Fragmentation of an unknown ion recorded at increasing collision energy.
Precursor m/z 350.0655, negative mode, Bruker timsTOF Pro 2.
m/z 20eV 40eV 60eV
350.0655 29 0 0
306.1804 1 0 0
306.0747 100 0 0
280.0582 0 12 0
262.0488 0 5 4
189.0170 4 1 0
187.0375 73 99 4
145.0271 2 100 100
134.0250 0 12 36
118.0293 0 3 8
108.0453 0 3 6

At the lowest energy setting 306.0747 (C16H11F3NO2-) is the base peak; at the highest, 145.0271 (C7H4F3-) is.
Precursor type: [M-H]-. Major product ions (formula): 306.0747 C16H11F3NO2-; 280.0582 C17H8F2NO-; 187.0375 C9H6F3O-; 145.0271 C7H4F3-; 134.0250 C7H4NO2-. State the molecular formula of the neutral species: C17H12F3NO4. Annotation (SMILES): C1(C(=O)O)CN(C(=O)c2cccc(C(F)(F)F)c2)c2ccccc2O1.
